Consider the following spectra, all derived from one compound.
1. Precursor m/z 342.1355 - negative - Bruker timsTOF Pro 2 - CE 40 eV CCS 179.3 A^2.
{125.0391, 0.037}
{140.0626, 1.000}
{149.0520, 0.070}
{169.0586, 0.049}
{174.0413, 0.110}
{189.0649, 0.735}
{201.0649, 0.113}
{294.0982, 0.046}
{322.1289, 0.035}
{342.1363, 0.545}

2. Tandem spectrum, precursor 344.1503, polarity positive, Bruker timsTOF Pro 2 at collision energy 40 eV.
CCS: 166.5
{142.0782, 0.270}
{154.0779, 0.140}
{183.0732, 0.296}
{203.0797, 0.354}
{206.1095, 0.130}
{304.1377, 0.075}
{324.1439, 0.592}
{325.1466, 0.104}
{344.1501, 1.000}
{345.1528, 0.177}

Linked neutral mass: 343.1428 from 342.1355 as [M-H]-; 343.1430 from 344.1503 as [M+H]+
1. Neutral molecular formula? C15H17F4N5
2. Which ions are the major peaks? from the [M+H]+ precursor, 324.1439 C15H17F3N5+; 203.0797 C9H10F3N2+; 183.0732 C9H9F2N2+; 154.0779 C7H9FN3+; 142.0782 C6H9FN3+
3. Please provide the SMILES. CCc1ncnc(N2CCC(c3ncc(C(F)(F)F)[nH]3)CC2)c1F
